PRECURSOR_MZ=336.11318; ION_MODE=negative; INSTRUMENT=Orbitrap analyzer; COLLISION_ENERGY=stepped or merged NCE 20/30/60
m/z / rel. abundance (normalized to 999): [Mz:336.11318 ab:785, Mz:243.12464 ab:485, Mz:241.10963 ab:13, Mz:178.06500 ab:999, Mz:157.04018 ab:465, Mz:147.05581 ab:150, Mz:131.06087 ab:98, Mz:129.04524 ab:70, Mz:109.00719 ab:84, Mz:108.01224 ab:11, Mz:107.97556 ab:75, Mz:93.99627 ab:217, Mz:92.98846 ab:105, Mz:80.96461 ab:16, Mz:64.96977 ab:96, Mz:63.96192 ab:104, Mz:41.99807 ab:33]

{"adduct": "[M-H]-", "fragments": "243.12464 C13H15N4O-; 178.06500 C5H12N3O2S-; 93.99627 CH4NO2S-; 92.98846 CH3NO2S-; 63.96192 O2S-", "diagnostic_ions": "41.99807 = cyanate", "formula": "C14H19N5O3S", "rdbe": "8", "smiles": "CNS(=O)(=O)N1CCN(C(=O)Cc2c[nH]c3ncccc23)CC1"}
